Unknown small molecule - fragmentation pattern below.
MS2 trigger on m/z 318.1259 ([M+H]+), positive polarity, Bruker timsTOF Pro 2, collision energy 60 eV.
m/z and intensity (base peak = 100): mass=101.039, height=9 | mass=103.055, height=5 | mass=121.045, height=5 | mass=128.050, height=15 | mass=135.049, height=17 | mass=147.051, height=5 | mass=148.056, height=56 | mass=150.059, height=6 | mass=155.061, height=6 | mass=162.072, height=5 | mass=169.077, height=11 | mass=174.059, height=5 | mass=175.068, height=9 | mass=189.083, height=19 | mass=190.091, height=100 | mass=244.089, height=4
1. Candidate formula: C16H16FN3O3
2. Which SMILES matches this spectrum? Cc1cc(C)n(-c2ccc(C(=O)NC3(C(=O)O)CC3)cc2F)n1
